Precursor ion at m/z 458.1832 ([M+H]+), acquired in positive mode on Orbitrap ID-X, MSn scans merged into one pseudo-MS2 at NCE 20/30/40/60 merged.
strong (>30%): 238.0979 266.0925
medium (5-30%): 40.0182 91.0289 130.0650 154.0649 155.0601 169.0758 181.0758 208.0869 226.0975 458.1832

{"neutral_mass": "457.1750", "fragments": "238.0979 C14H12N3O+; 226.0975 C13H12N3O+; 208.0869 C13H10N3+; 155.0601 C10H7N2+", "formula": "C25H23N5O4", "groups": "methoxy; benzene ring; pyrazole", "smiles": "CCOc1ccc(-c2noc(Cn3ccn4nc(-c5ccccc5C)cc4c3=O)n2)cc1OC"}
